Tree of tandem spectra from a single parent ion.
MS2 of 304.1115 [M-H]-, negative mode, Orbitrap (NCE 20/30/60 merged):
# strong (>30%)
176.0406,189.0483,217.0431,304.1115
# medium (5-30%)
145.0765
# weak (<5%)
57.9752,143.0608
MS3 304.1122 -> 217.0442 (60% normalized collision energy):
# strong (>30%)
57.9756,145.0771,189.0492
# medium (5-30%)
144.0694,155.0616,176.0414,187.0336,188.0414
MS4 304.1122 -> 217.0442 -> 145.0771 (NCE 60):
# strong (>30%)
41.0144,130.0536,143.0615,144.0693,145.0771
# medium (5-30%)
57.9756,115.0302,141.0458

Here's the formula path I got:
C15H18N3O2S- -(C4H9NO)-> C11H9N2OS- -(C2OS)-> C9H9N2-
Formula	C15H19N3O2S
Smiles	Cc1ccc2[nH]c(SCC(=O)N3CCOCC3)nc2c1C
